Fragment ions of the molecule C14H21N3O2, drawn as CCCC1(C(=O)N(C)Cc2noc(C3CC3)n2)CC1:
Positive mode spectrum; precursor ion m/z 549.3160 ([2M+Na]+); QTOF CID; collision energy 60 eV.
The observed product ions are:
# M/Z	Abund	assignment
111.0811	37	C7H11O+
175.0856	9
286.1531	100	C14H21N3NaO2+
CCS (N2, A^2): 234.0
